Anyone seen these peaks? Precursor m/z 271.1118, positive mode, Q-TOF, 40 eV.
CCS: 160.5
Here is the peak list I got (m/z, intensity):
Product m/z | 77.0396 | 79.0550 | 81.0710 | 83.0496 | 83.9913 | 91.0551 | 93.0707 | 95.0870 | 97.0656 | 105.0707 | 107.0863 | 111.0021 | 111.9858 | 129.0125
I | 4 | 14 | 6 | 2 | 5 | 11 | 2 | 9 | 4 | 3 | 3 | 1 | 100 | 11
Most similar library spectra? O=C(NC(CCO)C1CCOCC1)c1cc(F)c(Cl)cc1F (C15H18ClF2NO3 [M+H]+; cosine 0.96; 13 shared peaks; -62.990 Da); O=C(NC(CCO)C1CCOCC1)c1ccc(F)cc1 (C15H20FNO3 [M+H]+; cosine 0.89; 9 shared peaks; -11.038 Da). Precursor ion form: [M+H]+. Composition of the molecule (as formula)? C12H18N2O3S. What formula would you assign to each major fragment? 129.0125 C4H5N2OS+; 111.9858 C4H2NOS+; 95.0870 C7H11+; 91.0551 C7H7+; 79.0550 C6H7+. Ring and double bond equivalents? 5. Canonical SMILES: O=C(NC(CCO)C1CCOCC1)c1cscn1.
